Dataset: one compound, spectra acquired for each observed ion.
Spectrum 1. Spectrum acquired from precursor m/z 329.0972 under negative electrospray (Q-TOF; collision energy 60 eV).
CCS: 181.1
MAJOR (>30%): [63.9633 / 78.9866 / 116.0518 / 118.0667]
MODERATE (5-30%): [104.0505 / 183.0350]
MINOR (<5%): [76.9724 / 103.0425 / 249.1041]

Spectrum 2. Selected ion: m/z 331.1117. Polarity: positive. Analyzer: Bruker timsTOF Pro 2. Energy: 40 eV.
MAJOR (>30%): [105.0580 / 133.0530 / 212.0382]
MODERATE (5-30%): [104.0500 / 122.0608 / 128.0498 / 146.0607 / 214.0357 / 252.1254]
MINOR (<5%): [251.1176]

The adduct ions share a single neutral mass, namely 330.1045 from 329.0972 as [M-H]-; 330.1044 from 331.1117 as [M+H]+.
Elemental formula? C17H18N2O3S. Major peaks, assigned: from the [M-H]- precursor, 118.0667 C8H8N-; 116.0518 C8H6N-; 104.0505 C7H6N-; 78.9866 CH3O2S-; 63.9633 O2S-. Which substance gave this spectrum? N-[5-(2,3-dihydro-1H-indole-1-carbonyl)-2-methylphenyl]methanesulfonamide. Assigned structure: Cc1ccc(C(=O)N2CCc3ccccc32)cc1NS(C)(=O)=O.
